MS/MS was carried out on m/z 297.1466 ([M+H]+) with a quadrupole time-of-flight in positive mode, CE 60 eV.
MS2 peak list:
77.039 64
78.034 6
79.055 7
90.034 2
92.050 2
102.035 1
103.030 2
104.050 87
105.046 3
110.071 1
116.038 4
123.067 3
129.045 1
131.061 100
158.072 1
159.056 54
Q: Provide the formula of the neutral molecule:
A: C15H16N6O
Q: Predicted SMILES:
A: Cc1ccn2cc(C(=O)N3CCn4c(C)nnc4C3)nc2c1
